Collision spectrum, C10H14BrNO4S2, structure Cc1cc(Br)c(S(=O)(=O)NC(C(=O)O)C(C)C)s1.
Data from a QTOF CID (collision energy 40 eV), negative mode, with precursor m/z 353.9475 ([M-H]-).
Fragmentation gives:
strong (>30%): 78.918 174.922 253.896
medium (5-30%): 77.965
